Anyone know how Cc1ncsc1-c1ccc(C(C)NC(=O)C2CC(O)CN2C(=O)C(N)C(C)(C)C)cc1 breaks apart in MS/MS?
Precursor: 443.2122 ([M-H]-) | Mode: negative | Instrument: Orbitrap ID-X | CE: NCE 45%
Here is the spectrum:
High (above 30% of base peak): 330.1263, 181.1338 [C10H17N2O-]
Mid (5-30%): 312.1159, 129.1027 [C6H13N2O-], 130.0868 [C6H12NO2-], 174.0373 [C10H8NS-], 273.1057 [C15H17N2OS-], 225.1235 [C11H17N2O3-]
